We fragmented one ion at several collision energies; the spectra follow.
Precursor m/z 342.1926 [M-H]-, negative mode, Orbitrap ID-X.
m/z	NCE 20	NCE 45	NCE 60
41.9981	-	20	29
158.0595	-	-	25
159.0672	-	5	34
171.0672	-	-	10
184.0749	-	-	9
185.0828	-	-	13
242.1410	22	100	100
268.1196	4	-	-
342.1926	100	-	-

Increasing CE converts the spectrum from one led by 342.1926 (C18H24N5O2-) to one led by 242.1410 (C13H16N5-).
1. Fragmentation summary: 242.1410 C13H16N5-, 185.0828 C10H9N4-, 171.0672 C9H7N4-, 159.0672 C8H7N4-, 158.0595 C8H6N4-, 41.9981 CNO-
2. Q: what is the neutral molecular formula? C18H25N5O2
3. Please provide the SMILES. CC(C)(C)OC(=O)N1CCCN(c2cc(-c3ccncc3)[nH]n2)CC1
